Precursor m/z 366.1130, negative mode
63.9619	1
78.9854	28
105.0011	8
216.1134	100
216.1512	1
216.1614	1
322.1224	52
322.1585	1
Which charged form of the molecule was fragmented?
[M-H]-
Mass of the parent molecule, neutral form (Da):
367.1202
Formula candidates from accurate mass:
C16H21N3O5S (+0.2 ppm), C13H23Cl2F4N3 (-0.7 ppm), C13H25ClF3NO3S (+1.9 ppm), C15H26ClNO5S (-4.8 ppm); 54 CHNOPSFCl formulas within 5 ppm
What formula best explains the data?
C16H21N3O5S
Q: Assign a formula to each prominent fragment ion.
322.1224 C15H20N3O3S-; 216.1134 C12H14N3O-; 105.0011 C3H5O2S-; 78.9854 CH3O2S-
Determine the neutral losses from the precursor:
CO2 (carbon dioxide) to 322.1224
Ring/double-bond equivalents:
8
What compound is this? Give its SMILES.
Cc1ccc2oc(N3CCN(CCS(=O)(=O)CC(=O)O)CC3)nc2c1
MS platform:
Orbitrap ID-X
CE:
NCE 15
